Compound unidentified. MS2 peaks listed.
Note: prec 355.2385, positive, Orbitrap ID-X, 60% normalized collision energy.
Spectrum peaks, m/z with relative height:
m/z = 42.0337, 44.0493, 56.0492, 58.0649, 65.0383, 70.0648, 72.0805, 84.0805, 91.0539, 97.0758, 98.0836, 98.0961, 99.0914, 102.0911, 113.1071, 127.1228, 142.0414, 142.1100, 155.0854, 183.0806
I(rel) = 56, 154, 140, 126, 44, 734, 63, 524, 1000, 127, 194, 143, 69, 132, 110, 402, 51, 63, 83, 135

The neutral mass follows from [M+H]+ as 355.2385 - 1.0073 = 354.2312 Da.
There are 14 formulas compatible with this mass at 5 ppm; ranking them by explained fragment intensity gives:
C22H30N2O2 +1.4 ppm, 100%
C19H31FN2O3 -1.8 ppm, 94%
C17H31ClN6 +3.8 ppm, 94%
C15H30N8S -0.5 ppm, 89%
C12H28F2N8O2 +2.5 ppm, 73%
Only C22H30N2O2 explains m/z 102.0911, assigning it to C5H12NO+; C17H31ClN6 does not.
On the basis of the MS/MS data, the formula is C22H30N2O2 (+1.4 ppm; 9 rings and double bonds).
So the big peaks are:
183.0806 C13H11O+, loss of C9H20N2O
127.1228 C7H15N2+, loss of C15H16O2
98.0961 C6H12N+, loss of C16H19NO2
98.0836 C5H10N2+, loss of C17H21O2
91.0539 C7H7+, loss of C15H24N2O2
84.0805 C5H10N+, loss of C17H21NO2
70.0648 C4H8N+, loss of C18H23NO2
56.0492 C3H6N+, loss of C19H25NO2
44.0493 C2H6N+, loss of C20H25NO2
Formula C22H30N2O2 - structure OCCCN1CCN(CCCOc2ccccc2-c2ccccc2)CC1.
